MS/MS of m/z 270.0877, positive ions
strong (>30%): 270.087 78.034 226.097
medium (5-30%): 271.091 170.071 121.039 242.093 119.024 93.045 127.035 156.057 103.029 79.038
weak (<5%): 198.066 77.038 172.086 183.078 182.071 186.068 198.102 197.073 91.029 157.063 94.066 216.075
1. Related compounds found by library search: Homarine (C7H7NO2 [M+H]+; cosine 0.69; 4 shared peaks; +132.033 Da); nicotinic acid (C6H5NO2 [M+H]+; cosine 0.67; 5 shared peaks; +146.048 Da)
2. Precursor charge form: [M+H-CH3OH]+
3. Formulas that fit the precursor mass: C15H15N3O4 (+1.3 ppm), C13H14F3N3O2 (+9.4 ppm), C12H19N3O4S (-9.9 ppm); 39 CHNOPSFCl formulas within 10 ppm
4. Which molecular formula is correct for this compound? C15H15N3O4
5. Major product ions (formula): 242.093 C13H12N3O2+, 226.097 C13H12N3O+, 170.071 C10H8N3+, 156.057 C9H6N3+, 121.039 C6H5N2O+, 119.024 C6H3N2O+, 93.045 C5H5N2+, 78.034 C5H4N+
6. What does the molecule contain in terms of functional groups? ester, amide, methoxy, pyridine
7. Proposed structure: COC(=O)c1ncccc1NC(=O)c1noc2c1CCCC2
8. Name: methyl 3-(4,5,6,7-tetrahydro-1,2-benzoxazole-3-amido)pyridine-2-carboxylate
9. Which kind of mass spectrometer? Bruker timsTOF Pro 2
10. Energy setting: stepped 20/40/60 eV
11. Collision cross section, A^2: 157.2
